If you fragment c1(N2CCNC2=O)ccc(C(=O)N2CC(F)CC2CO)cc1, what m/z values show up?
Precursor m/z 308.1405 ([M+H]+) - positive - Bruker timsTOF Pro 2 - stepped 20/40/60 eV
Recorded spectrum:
STRONG, 30-100%: m/z 189.0664
MEDIUM, 5-30%: m/z 105.0576 [C7H7N+],161.0715 [C9H9N2O+]
WEAK, 0-5%: m/z 308.1406 [C15H19FN3O3+],91.0543,118.0656 [C8H8N+],117.0577 [C8H7N+]
CCS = 173.3
